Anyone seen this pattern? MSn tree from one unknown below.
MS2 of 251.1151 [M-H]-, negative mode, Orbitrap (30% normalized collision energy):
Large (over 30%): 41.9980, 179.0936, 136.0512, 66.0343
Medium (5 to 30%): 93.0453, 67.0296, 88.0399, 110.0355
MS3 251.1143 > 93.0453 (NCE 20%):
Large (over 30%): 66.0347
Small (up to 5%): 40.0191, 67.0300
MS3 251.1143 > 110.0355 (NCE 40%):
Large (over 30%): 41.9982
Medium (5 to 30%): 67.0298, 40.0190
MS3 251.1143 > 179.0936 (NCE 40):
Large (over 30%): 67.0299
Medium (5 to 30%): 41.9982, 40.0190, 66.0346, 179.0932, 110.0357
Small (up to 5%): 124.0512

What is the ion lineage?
C11H15N4O3- -(C6H10N2O3)-> C5H5N2-
C11H15N4O3- -(C7H11NO2)-> C4H4N3O-
C11H15N4O3- -(C3H4O2)-> C8H11N4O-
1. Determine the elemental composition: C11H16N4O3
2. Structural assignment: COCC(=O)N1CCN(C(=O)c2ccn[nH]2)CC1
